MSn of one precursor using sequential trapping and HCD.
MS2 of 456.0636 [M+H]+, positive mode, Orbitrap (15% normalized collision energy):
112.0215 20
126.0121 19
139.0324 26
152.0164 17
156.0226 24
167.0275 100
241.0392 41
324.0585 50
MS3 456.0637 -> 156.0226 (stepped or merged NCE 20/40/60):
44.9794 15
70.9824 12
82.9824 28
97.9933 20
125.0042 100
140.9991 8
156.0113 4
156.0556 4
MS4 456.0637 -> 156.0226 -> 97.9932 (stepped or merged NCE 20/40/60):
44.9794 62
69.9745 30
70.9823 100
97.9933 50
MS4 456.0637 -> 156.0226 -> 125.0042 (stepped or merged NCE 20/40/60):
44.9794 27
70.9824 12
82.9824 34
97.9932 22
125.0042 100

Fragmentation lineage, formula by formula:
C16H18N5O7S2+ -(C11H12N2O6S)-> C5H6N3OS+ -(C2H4NO)-> C3H2N2S+
C16H18N5O7S2+ -(C11H12N2O6S)-> C5H6N3OS+ -(CH3O)-> C4H3N3S+
formula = C16H17N5O7S2
smiles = N12C(=O)C(NC(=O)C(=NOC)c3csc(N)n3)C1SCC(COC(C)=O)=C2C(=O)O
name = cefotaxime
reported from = Melodinus khasianus, Melodinus cochinchinensis
